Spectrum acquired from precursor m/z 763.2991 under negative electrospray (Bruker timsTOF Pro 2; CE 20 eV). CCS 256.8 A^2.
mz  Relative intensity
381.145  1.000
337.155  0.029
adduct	[2M-H]-
formula	C21H22N2O5
groups	carboxylic acid, amide, lactam, methoxy, benzene ring
smiles	COc1ccc(CNC(=O)CCN2C(=O)CCc3ccccc32)cc1C(=O)O
